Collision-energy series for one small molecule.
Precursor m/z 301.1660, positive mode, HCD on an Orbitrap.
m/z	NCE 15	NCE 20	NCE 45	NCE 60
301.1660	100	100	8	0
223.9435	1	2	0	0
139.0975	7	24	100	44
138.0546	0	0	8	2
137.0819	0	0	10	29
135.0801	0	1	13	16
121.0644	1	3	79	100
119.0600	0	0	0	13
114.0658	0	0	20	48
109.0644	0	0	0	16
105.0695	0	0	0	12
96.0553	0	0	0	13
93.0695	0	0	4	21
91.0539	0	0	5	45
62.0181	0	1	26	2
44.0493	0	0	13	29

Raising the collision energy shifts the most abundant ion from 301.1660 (C16H21N4O2+) to 121.0644 (C8H9O+).
1. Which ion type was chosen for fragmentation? [M+H]+
2. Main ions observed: 139.0975 C6H11N4+, 137.0819 C6H9N4+, 135.0801 C9H11O+, 121.0644 C8H9O+, 109.0644 C7H9O+, 105.0695 C8H9+, 96.0553 C4H6N3+, 93.0695 C7H9+
3. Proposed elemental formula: C16H20N4O2
4. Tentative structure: COc1ccccc1CCC(=O)N1CCn2c(C)nnc2C1
